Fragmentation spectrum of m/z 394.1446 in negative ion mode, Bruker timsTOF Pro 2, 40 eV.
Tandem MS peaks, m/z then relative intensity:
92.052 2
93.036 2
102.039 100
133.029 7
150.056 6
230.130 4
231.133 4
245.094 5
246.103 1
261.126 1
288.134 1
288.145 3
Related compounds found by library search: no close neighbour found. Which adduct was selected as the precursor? [M+HCOO]-. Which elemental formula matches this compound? C17H23N3O3S. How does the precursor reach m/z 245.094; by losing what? C5H11NO2S. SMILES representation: c1ccccc1OCC(=O)N1CCC(NC(=O)N2CCSCC2)C1.
